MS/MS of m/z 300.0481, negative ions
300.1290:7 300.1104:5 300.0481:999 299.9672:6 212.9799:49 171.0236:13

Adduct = [M-H]-
Neutral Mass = 301.0555
Formula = C11H15N3O3S2
Groups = aniline nitrogen; sulfonamide; benzene ring; morpholine
Smiles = NS(=O)(=O)c1ccc(NC(=S)N2CCOCC2)cc1
Instrument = Orbitrap ID-X
Collision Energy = 20% (normalized)
